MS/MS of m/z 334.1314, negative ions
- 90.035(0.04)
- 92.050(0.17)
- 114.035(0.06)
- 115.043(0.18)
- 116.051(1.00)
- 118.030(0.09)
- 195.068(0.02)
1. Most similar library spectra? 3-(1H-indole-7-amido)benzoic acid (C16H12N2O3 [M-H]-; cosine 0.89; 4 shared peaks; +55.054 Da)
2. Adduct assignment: [M-H]-
3. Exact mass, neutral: 335.1382
4. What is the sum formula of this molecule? C18H17N5O2
5. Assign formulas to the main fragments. 118.030 C7H4NO-; 116.051 C8H6N-; 115.043 C8H5N-; 114.035 C8H4N-; 92.050 C6H6N-; 90.035 C6H4N-
6. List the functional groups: amide; benzene ring
7. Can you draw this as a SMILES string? CCNC(=O)c1cccc(NC(=O)c2ccc(-n3ccnn3)cc2)c1
8. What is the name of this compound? N-[3-(ethylcarbamoyl)phenyl]-4-(1H-1,2,3-triazol-1-yl)benzamide
9. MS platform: Bruker timsTOF Pro 2
10. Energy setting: 60 eV
11. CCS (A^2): 189.8
